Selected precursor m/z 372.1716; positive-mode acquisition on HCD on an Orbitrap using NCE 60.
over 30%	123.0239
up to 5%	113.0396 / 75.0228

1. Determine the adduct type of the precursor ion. [M+H]+
2. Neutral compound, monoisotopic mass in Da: 371.1645
3. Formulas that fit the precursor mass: C18H24F3N3S (+0.1 ppm), C20H22FN3O3 (-0.5 ppm), C16H21N9S (+0.7 ppm), C14H28Cl2FN5O (-3.2 ppm), C12H29N5O4S2 (-4.8 ppm); 38 CHNOPSFCl formulas within 5 ppm
4. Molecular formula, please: C20H22FN3O3
5. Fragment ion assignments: 123.0239 C7H4FO+
6. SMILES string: C1(NC(=O)c2onc3c2CCCC3)CCN(C(=O)c2ccccc2F)CC1
